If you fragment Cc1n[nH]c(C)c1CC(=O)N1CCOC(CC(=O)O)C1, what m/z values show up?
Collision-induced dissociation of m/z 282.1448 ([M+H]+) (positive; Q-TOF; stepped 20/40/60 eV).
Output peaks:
| m/z | rel. int. |
|---|---|
| 68.0499 | 5 |
| 86.0603 | 4 |
| 109.0765 | 100 |
| 128.0709 | 3 |
| 137.0715 | 11 |
| 146.0817 | 8 |
| 155.0821 | 2 |
| 282.1456 | 49 |
Collision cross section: 168.9
